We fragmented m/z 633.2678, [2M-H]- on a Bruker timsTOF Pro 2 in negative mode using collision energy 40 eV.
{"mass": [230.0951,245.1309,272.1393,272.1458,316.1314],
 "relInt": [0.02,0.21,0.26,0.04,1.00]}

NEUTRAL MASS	317.1376
FORMULA	C16H19N3O4
SMILES	c1(C(=O)Nc2cnn(C(C)(C)C(=O)O)c2)ccc(OCC)cc1
